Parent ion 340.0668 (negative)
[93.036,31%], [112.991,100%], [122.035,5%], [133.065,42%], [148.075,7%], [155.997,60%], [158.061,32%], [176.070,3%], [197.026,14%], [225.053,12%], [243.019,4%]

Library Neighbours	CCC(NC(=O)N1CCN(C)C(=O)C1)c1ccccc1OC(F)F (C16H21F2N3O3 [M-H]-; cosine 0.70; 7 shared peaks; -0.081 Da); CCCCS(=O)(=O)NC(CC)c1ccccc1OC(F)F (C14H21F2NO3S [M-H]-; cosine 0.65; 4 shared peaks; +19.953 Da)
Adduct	[M-H]-
Neutral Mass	341.0743
Candidate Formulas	C15H14ClF2N3O2 (-0.5 ppm), C20H17Cl2N (+0.8 ppm), C12H18Cl2F5N (+1.3 ppm), C15H16FNO5S (+2.2 ppm), C21H9F2N3 (-7.0 ppm); 91 CHNOPSFCl formulas within 10 ppm
Formula	C15H14ClF2N3O2
Fragments	155.997 C5H3ClN3O-; 133.065 C9H9O-; 112.991 C4H2ClN2-
Smiles	CCC(NC(=O)c1ncncc1Cl)c1ccccc1OC(F)F
Instrument	Bruker timsTOF Pro 2
Collision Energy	40 eV
Ccs	171.1
